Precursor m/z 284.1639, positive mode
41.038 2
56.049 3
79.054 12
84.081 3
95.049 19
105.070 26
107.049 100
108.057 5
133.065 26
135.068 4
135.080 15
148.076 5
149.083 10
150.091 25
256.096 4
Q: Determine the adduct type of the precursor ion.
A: [M+H-H2O]+
Q: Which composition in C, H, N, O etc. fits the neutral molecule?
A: C18H23NO3
Q: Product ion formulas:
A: 150.091 C9H12NO+, 133.065 C9H9O+, 107.049 C7H7O+, 105.070 C8H9+, 95.049 C6H7O+
Q: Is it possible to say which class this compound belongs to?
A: Benzenoids > Benzene and substituted derivatives > Phenylpropanes
Q: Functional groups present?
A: phenol; alcohol; secondary amine; benzene ring
Q: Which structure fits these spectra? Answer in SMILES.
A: CC(COc1ccccc1)NC(C)C(O)c1ccc(O)cc1
Q: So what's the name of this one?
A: isoxsuprine
Q: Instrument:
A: Orbitrap ID-X
Q: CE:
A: NCE 45%
